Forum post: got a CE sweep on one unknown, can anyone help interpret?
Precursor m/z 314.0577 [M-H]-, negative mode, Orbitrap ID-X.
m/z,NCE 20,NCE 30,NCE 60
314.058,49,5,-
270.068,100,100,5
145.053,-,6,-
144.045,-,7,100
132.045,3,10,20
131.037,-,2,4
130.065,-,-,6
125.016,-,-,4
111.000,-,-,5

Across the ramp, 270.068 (C16H13ClNO-) is the base peak at the low end and 144.045 (C9H6NO-) at the high end.
Question: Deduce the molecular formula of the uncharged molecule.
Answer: C17H14ClNO3
Question: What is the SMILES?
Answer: O=C(O)CN1C(=O)C(Cc2ccc(Cl)cc2)c2ccccc21
